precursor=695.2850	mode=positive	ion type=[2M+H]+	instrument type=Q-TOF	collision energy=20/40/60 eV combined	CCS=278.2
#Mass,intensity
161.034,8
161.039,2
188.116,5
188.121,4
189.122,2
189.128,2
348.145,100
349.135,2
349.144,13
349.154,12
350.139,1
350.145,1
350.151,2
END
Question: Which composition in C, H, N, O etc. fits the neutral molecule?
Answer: C19H17N5O2
Question: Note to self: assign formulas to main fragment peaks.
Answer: 348.145 C19H18N5O2+; 161.034 C8H5N2O2+
Question: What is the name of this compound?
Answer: N-[4-(3,5-dimethyl-1H-pyrazol-1-yl)phenyl]-5-(furan-2-yl)-1H-pyrazole-3-carboxamide
Question: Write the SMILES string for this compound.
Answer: Cc1cc(C)n(-c2ccc(NC(=O)c3cc(-c4ccco4)[nH]n3)cc2)n1
